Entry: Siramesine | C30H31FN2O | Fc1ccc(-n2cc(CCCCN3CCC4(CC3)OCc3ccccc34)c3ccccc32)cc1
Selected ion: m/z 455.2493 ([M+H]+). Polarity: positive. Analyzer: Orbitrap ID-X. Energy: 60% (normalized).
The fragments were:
70.0651 155 C4H8N+
84.0807 195 C5H10N+
91.0542 115 C7H7+
122.0400 179
224.0873 999 C15H11FN+
238.1028 138 C16H13FN+
264.1184 226 C18H15FN+
266.1341 653 C18H17FN+
